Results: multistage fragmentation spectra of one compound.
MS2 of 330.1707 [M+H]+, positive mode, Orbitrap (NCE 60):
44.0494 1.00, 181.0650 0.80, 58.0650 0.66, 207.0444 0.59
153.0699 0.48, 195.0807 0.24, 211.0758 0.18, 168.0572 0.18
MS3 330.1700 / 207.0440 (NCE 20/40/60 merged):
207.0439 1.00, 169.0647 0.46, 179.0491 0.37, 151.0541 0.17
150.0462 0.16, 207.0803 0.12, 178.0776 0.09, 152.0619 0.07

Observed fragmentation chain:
C19H24NO4+, minus C5H17NO2 gives C14H7O2+
What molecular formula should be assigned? C19H23NO4
Chemical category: Alkaloids and derivatives / Morphinans
Connectivity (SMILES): COC1=CC2C3Cc4ccc(OC)c(O)c4C2(CCN3C)CC1=O
Give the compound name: Sinomenine
Most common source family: Menispermaceae
